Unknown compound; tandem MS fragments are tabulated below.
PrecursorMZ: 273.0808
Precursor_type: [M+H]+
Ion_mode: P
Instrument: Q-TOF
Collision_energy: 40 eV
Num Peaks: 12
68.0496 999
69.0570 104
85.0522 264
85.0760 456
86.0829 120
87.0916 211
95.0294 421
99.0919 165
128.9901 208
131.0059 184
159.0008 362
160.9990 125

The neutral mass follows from [M+H]+ as 273.0808 - 1.0073 = 272.0735 Da.
Formula: C12H14ClFN2O2, +2.7 ppm, RDBE 6 (one of 33 candidates at 10 ppm).
Fragment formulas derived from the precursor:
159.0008 C7H5ClFO+, loss of C5H10N2O
128.9901 C6H3ClF+, loss of C6H12N2O2
95.0294 C6H4F+, loss of C6H11ClN2O2
87.0916 C4H11N2+, loss of C8H4ClFO2
85.0760 C4H9N2+, loss of C8H6ClFO2
85.0522 C4H7NO+, loss of C8H8ClFNO
68.0496 C4H6N+, loss of C8H9ClFNO2
Assign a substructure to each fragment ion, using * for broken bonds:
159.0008 *COc1ccc(F)cc1Cl
128.9901 *c1ccc(F)cc1Cl
95.0294 *c1ccc(F)cc1*
87.0916 *N1CCNCC1
Taken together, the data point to O=C(COc1ccc(F)cc1Cl)N1CCNCC1 (C12H14ClFN2O2).
